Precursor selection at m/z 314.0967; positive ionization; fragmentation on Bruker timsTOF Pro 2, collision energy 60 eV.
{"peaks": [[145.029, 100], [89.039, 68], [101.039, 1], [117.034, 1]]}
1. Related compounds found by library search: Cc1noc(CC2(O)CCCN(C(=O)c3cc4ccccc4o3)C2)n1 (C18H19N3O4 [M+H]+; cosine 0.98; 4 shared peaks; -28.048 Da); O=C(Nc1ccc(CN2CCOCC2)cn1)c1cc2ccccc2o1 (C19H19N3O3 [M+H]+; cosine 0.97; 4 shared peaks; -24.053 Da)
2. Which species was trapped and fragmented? [M+H]+
3. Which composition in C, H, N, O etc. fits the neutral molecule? C16H15N3O2S
4. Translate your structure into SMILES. CN1CCc2nc(NC(=O)c3cc4ccccc4o3)sc2C1
